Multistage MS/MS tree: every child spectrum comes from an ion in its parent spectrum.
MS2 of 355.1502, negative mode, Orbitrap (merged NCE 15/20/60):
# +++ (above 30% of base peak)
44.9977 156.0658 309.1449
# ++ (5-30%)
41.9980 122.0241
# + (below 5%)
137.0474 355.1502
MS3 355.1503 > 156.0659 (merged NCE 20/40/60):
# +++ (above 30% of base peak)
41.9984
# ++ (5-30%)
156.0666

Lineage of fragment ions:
C16H23N2O7- -(C9H13NO4)-> C7H10NO3-
ADDUCT: [M+HCOO]-
FORMULA: C15H22N2O5
SMILES: COc1ccc(NC(=O)NCC2(O)CCOCC2)c(OC)c1
